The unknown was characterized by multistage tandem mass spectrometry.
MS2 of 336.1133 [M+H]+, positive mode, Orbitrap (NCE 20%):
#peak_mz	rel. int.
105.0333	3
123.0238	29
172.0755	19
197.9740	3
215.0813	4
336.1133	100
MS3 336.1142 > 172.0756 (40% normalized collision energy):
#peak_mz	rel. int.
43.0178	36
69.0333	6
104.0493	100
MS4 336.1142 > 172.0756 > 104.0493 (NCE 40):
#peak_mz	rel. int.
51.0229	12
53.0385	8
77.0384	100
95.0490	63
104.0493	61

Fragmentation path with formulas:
C19H15FN3O2+ -(C8H5FN2O)-> C11H10NO+
Q: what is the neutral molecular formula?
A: C19H14FN3O2
Q: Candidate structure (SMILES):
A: Cc1oc(-c2ccccc2)nc1Cc1noc(-c2cccc(F)c2)n1
Q: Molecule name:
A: 5-(3-fluorophenyl)-3-[(5-methyl-2-phenyl-1,3-oxazol-4-yl)methyl]-1,2,4-oxadiazole
